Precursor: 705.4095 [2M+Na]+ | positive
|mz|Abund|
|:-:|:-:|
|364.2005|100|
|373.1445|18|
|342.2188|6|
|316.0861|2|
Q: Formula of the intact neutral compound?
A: C20H27N3O2
Q: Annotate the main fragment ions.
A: 364.2005 C20H27N3NaO2+
Q: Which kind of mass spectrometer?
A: Bruker timsTOF Pro 2
Q: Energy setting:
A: 40 eV
Q: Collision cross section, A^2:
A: 257.8
